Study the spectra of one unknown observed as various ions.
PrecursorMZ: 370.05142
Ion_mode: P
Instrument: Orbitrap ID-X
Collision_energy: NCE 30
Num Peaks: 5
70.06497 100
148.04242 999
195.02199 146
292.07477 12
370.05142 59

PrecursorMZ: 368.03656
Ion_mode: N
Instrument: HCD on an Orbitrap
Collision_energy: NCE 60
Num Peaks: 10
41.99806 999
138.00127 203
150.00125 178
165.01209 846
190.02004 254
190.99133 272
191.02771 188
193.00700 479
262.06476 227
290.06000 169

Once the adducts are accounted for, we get 369.0441 from 370.05142 as [M+H]+; 369.0438 from 368.03656 as [M-H]-.
{"formula": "C14H15N3O5S2", "fragments": "from the [M-H]- precursor, 262.06476 C12H12N3O2S-, 193.00700 C8H5N2O2S-, 190.99133 C8H3N2O2S-, 165.01209 C7H5N2OS-, 41.99806 CNO-", "smiles": "CS(=O)(=O)N1CCCC1C(=O)Nc1nc2cc3c(cc2s1)OCO3"}
